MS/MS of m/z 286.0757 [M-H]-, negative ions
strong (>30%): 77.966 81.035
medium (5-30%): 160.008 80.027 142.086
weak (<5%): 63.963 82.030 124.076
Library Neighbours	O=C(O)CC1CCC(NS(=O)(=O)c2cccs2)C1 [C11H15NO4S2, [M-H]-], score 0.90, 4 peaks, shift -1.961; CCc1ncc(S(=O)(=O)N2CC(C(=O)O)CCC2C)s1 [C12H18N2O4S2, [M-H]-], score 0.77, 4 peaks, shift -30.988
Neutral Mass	287.0827
Formula	C12H17NO5S
Fragments	160.008 C5H6NO3S-, 142.086 C7H12NO2-, 81.035 C5H5O-, 80.027 C5H4O-, 77.966 NO2S-, 63.963 O2S-
Groups	carboxylic acid; sulfonamide; furan
Smiles	Cc1ccc(S(=O)(=O)NC2CCC(CC(=O)O)C2)o1
Instrument	Bruker timsTOF Pro 2
Collision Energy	60 eV
Ccs	163.1
